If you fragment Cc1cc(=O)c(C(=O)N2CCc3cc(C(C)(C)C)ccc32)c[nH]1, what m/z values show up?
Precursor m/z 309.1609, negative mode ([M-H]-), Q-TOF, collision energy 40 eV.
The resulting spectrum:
106.029   0.028, 107.038   0.282, 108.046   0.900, 135.032   0.028, 136.039   0.032, 156.082   0.036, 157.092   0.024, 172.114   0.798, 174.129   0.772, 275.113   0.029, 275.121   0.156, 291.147   0.024, 293.129   0.526, 309.162   1.000
Collision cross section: 185.9
